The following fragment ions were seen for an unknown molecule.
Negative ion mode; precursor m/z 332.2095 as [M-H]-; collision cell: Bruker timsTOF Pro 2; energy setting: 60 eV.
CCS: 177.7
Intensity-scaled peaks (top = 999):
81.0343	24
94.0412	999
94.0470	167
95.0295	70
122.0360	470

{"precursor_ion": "C17H26N5O2-", "formula": "C17H27N5O2", "rdbe": "7", "smiles": "O=C(CCc1nnc[nH]1)N1CC2CN(CC3CCCCO3)CC2C1", "name": "1-[(3aR,6aS)-5-[(oxan-2-yl)methyl]-octahydropyrrolo[3,4-c]pyrrol-2-yl]-3-(4H-1,2,4-triazol-3-yl)propan-1-one"}
